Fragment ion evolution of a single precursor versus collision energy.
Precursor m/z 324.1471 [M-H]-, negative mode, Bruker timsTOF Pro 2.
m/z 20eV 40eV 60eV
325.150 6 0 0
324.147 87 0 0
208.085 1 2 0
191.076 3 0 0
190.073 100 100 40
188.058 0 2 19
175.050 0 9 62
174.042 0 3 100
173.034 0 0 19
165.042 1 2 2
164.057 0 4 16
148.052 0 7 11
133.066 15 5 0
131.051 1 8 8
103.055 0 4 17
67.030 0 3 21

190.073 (C8H8N5O-) is most intense at low collision energy but is overtaken by 174.042 (C7H4N5O-) at high collision energy.
FRAGMENTS: 190.073 C8H8N5O-; 188.058 C8H6N5O-; 174.042 C7H4N5O-; 164.057 C6H6N5O-; 133.066 C9H9O-; 103.055 C8H7-
FORMULA: C17H19N5O2
SMILES: Cn1ncc2c(=O)[nH]c(N3CCOCC3Cc3ccccc3)nc21
